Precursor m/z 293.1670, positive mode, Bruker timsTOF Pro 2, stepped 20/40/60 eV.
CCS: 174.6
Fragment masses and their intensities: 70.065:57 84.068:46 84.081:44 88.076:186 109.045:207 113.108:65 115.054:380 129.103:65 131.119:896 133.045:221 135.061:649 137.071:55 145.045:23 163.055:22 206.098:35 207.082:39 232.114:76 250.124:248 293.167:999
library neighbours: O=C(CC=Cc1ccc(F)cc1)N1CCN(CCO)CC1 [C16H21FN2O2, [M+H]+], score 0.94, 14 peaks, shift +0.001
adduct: [M+H]+
formula: C16H21FN2O2
fragments: 135.061 C9H8F+, 131.119 C6H15N2O+, 115.054 C9H7+
diagnostic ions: 109.045 = fluorobenzyl
groups: amide; alcohol; tertiary amine; benzene ring; piperazine; aryl fluoride
smiles: O=C(CC=Cc1cccc(F)c1)N1CCN(CCO)CC1
